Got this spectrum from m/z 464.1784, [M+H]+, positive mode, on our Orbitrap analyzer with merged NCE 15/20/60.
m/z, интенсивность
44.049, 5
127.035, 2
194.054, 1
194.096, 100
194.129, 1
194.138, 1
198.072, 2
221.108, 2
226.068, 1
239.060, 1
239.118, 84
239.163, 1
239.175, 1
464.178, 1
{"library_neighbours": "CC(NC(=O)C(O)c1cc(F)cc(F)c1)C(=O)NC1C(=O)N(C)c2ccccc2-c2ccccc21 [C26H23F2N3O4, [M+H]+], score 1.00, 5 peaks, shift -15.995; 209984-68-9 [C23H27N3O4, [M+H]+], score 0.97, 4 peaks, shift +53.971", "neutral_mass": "463.1707", "formula": "C26H23F2N3O3", "class": "Organic acids and derivatives > Carboxylic acids and derivatives > Amino acids, peptides, and analogues", "groups": "amide; lactam; benzene ring; aryl fluoride", "smiles": "N1(C)C(=O)C(NC(=O)C(C)NC(=O)Cc2cc(F)cc(F)c2)c2ccccc2-c2ccccc21"}
